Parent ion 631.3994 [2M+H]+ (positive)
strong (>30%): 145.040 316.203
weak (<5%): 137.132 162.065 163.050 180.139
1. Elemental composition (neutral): C18H25N3O2
2. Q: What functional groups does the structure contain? amide; alcohol; benzene ring; imidazole
3. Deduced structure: C1CCCC(CC(CO)CNC(=O)c2ccc3[nH]cnc3c2)C1
4. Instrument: Bruker timsTOF Pro 2
5. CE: 60 eV
6. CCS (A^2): 262.3
